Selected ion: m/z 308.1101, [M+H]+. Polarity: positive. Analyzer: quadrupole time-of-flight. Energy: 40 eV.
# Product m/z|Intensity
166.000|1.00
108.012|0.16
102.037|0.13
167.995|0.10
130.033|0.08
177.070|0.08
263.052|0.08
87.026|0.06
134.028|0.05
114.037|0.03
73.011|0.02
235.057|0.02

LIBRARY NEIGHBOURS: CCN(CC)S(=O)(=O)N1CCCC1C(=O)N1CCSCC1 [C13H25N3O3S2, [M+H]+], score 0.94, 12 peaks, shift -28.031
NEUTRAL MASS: 307.1024
FORMULA: C11H21N3O3S2
NEUTRAL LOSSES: C2H7N (dimethylamine or ethylamine) to 263.052
SMILES: CN(C)S(=O)(=O)N1CCCC1C(=O)N1CCSCC1
